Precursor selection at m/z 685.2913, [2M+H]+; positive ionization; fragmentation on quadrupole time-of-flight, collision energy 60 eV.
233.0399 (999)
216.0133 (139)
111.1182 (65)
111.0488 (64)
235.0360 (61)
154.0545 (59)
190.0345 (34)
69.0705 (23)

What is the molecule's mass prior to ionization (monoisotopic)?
342.1413
Determine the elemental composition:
C16H23FN2O3S
Identify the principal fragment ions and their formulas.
111.1182 C8H15+
Annotated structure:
CC1(NC(=O)c2ccc(F)c(NS(C)(=O)=O)c2)CCCCCC1
